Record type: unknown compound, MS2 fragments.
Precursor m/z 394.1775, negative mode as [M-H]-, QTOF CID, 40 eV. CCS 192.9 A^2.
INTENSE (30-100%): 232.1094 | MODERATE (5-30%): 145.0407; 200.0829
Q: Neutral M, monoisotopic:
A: 395.1845
Q: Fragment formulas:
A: 232.1094 C12H14N3O2-; 200.0829 C11H10N3O-; 145.0407 C8H5N2O-
Q: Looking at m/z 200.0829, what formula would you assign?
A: C11H10N3O-
Q: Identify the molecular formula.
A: C22H25N3O4
Q: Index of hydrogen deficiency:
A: 12
Q: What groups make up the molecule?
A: amide, methoxy, benzene ring, pyrimidine
Q: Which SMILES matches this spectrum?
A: COCCN(Cc1nc2ccccc2c(=O)[nH]1)C(=O)Cc1cc(C)ccc1OC
